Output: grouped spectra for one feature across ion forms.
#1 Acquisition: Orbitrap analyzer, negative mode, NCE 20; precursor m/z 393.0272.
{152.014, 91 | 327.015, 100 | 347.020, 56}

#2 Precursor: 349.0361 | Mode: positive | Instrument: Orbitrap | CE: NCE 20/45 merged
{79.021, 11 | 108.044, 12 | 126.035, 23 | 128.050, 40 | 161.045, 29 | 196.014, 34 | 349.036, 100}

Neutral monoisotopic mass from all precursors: 348.0290 from 393.0272 as [M+HCOO]-; 348.0288 from 349.0361 as [M+H]+.
{"formula": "C14H9ClF4N2O2", "fragments": "from the [M+H]+ precursor, 196.014 C7H6ClF3N+; 161.045 C7H6F3N+; 128.050 C6H7FNO+; 126.035 C6H5FNO+; 108.044 C6H6NO+", "name": "1-(4-chloro-3-(trifluoromethyl)phenyl)-3-(2-fluoro-4-hydroxyphenyl)urea", "smiles": "O=C(Nc1ccc(Cl)c(C(F)(F)F)c1)Nc1ccc(O)cc1F"}
